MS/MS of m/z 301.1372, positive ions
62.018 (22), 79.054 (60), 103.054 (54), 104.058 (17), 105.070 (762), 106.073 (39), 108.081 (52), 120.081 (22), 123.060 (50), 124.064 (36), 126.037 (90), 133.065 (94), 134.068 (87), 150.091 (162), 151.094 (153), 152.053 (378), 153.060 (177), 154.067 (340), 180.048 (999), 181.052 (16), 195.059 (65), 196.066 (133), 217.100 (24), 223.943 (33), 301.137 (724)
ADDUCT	[M+H]+
FORMULA	C17H20N2OS
PRECURSOR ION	C17H21N2OS+
FRAGMENTS	196.066 C9H12N2OS+; 180.048 C9H10NOS+; 153.060 C8H11NS+; 152.053 C8H10NS+; 150.091 C9H12NO+; 133.065 C9H9O+; 126.037 C6H8NS+; 105.070 C8H9+
SMILES	Cc1ccc(CNC(=O)c2cc3c(s2)N(C)CCC3)cc1
NAME	7-METHYL-N-[(4-METHYLPHENYL)METHYL]-4H,5H,6H,7H-THIENO[2,3-B]PYRIDINE-2-CARBOXAMIDE
INSTRUMENT	Orbitrap ID-X
COLLISION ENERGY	merged NCE 20/30/60
